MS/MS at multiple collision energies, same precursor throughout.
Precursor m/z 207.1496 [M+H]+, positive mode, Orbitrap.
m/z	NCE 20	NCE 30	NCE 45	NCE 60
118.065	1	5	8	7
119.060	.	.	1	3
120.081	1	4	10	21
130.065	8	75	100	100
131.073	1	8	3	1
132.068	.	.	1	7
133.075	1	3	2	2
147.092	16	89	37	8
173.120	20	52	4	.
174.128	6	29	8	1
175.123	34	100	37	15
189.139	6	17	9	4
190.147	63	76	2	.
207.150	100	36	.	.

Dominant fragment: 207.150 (C12H19N2O+) at low energy, 130.065 (C9H8N+) at high energy.
1. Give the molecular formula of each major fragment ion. 190.147 C12H18N2+; 189.139 C12H17N2+; 175.123 C11H15N2+; 174.128 C12H16N+; 173.120 C12H15N+; 147.092 C9H11N2+; 130.065 C9H8N+; 120.081 C8H10N+
2. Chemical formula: C12H18N2O
3. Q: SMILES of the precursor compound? CCCCc1ccc(N=CNO)c(C)c1
